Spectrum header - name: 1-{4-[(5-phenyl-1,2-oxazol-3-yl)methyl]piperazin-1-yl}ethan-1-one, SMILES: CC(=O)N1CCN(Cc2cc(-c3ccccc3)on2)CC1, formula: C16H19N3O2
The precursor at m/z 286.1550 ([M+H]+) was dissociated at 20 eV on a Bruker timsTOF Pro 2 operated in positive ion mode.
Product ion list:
(86.0610 2) = C4H8NO+
(99.0928 16) = C5H11N2+
(112.0767 3) = C6H10NO+
(141.1029 64) = C7H13N2O+
(201.1033 2) = C12H13N2O+
(243.1139 11) = C14H15N2O2+
(244.1451 100) = C14H18N3O+
(286.1562 43) = C16H20N3O2+
